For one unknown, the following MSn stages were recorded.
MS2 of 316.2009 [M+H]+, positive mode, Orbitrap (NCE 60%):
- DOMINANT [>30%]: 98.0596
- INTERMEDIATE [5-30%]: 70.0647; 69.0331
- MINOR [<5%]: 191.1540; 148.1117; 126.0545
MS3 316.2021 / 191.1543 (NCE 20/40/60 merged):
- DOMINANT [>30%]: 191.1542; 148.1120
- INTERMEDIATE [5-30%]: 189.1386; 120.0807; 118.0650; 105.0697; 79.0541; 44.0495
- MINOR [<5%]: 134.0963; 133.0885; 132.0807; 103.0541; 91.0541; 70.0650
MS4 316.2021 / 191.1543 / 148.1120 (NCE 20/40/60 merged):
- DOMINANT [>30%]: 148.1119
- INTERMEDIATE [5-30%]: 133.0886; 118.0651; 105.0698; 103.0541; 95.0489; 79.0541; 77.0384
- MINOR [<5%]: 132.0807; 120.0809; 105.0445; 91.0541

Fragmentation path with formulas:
C18H26N3O2+, minus C6H7NO2 gives C12H19N2+, minus C2H5N gives C10H14N+
Formula	C18H25N3O2
Smiles	C1CCC(=O)N1CC(=O)N1CCN(c2c(C)cccc2C)CC1
